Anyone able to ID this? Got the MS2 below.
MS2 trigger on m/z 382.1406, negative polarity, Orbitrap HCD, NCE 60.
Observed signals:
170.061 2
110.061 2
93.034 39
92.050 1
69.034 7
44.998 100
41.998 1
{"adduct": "[M+HCOO]-", "formula": "C19H19N3O3", "smiles": "Cc1onc(C)c1CC(=O)NCc1cccnc1Oc1ccccc1", "name": "2-(3,5-DIMETHYL-1,2-OXAZOL-4-YL)-N-[(2-PHENOXYPYRIDIN-3-YL)METHYL]ACETAMIDE"}
